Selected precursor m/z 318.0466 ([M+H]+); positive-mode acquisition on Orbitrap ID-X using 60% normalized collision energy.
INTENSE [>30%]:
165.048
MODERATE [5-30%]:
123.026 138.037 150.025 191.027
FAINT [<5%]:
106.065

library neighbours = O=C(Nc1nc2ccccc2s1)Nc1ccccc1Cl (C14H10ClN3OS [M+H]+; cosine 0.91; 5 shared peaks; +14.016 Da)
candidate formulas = C9H11ClF3N3O4 (+1.0 ppm), C15H12ClN3OS (+1.1 ppm), C13H14ClFNO3P (+3.0 ppm); 34 CHNOPSFCl formulas within 5 ppm
formula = C15H12ClN3OS
fragments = 191.027 C9H7N2OS+; 165.048 C8H9N2S+; 150.025 C7H6N2S+
smiles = Cc1cccc2sc(NC(=O)Nc3ccc(Cl)cc3)nc12
